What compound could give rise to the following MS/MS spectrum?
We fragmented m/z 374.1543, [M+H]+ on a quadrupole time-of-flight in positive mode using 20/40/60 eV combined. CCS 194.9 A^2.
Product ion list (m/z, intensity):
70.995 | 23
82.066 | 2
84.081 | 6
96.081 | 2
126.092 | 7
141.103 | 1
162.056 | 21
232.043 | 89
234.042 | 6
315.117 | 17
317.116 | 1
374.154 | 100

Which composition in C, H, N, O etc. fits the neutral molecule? C19H23N3O3S. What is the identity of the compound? methyl 4-{4-[(3-acetamidopiperidin-1-yl)methyl]-1,3-thiazol-2-yl}benzoate. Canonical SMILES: COC(=O)c1ccc(-c2nc(CN3CCCC(NC(C)=O)C3)cs2)cc1.
